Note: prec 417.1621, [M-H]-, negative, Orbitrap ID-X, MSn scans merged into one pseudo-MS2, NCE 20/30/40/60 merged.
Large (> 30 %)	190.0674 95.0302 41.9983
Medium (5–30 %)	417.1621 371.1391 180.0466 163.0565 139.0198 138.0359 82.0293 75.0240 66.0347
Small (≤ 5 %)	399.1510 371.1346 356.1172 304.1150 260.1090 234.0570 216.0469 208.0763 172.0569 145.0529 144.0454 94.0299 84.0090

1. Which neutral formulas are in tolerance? C25H23FN2O3 (+0.3 ppm), C12H25ClF6N6O (+2.7 ppm), C18H20F2N8O2 (+3.9 ppm), C14H25F3N4O7 (+4.4 ppm); 78 CHNOPSFCl formulas within 5 ppm
2. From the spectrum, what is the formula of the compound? C25H23FN2O3
3. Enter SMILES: O=C(NCc1ccc(-c2ccccc2)cc1)C1CC(O)CN1C(=O)c1ccc(F)cc1
